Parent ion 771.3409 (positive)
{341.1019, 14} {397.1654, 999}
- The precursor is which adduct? [2M+Na]+
- Exact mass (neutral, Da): 374.1754
- Assigned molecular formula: C19H23FN4O3
- Which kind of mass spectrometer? Bruker timsTOF Pro 2
- Energy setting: 20 eV
- CCS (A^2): 277.6
